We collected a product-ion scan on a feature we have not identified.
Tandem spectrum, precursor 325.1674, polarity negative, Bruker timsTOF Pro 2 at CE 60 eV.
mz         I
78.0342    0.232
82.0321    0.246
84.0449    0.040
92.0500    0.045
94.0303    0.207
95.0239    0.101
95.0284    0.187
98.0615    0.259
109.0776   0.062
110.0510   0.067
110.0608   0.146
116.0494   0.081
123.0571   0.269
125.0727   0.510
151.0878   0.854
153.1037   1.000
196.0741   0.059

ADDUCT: [M-H]-
FORMULA: C18H22N4O2
SMILES: N#Cc1cccc(CCNC(=O)N2CCCC2C(=O)NC2CC2)c1
